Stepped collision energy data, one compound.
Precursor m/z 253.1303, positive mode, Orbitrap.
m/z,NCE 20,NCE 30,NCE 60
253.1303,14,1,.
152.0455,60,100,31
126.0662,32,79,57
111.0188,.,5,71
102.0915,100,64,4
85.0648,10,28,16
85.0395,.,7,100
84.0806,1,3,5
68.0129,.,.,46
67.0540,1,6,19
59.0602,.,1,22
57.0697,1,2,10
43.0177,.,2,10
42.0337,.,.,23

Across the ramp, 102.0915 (C5H12NO+) is the base peak at the low end and 85.0395 (C3H5N2O+) at the high end.
1. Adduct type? [M+H]+
2. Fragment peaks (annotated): 152.0455 C6H6N3O2+, 126.0662 C5H8N3O+, 102.0915 C5H12NO+, 85.0648 C5H9O+, 85.0395 C3H5N2O+, 68.0129 C3H2NO+, 67.0540 C5H7+, 59.0602 C2H7N2+
3. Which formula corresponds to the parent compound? C11H16N4O3
4. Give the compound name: 1-(6-methoxypyrimidin-4-yl)-3-[(oxolan-2-yl)methyl]urea
5. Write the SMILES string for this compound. COc1cc(NC(=O)NCC2CCCO2)ncn1
